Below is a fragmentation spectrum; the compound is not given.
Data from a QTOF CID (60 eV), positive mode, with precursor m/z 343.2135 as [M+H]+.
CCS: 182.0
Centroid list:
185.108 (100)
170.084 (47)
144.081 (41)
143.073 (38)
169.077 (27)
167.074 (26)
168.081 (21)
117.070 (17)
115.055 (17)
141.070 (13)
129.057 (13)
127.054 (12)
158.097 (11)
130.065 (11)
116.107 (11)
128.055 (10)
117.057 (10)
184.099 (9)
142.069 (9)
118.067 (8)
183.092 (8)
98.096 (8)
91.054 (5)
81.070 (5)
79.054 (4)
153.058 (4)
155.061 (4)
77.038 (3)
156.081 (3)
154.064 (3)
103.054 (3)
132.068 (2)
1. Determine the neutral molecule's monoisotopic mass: 342.2056
2. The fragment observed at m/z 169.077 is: C11H9N2+
3. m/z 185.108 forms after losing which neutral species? C7H14N2O2
4. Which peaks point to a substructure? 91.054 = benzyl/tropylium
5. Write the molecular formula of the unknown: C19H26N4O2
6. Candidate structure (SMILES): Cc1cc(C)n(-c2ccccc2CNC(=O)N2CCCC(CO)C2)n1
7. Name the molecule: N-{[2-(3,5-dimethyl-1H-pyrazol-1-yl)phenyl]methyl}-3-(hydroxymethyl)piperidine-1-carboxamide
